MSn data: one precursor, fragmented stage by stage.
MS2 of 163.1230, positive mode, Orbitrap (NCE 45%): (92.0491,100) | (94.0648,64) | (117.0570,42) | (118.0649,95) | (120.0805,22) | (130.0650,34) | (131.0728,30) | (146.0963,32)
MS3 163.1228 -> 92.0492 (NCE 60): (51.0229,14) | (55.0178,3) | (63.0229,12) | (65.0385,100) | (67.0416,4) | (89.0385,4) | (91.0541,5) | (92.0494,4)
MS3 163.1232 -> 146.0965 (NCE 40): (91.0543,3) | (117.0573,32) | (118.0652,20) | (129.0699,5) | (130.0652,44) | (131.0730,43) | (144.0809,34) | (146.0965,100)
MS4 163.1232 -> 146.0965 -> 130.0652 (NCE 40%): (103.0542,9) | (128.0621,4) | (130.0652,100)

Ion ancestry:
C10H15N2+ -(C4H9N)-> C6H6N+
C10H15N2+ -(H3N)-> C10H12N+ -(CH4)-> C9H8N+
adduct: [M+H]+
formula: C10H14N2
class: Alkaloids and derivatives
smiles: c1cncc(C2CCCCN2)c1
reported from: Nicotiana glauca, Anabasis aphylla, Nicotiana tabacum, Duboisia myoporoides and others
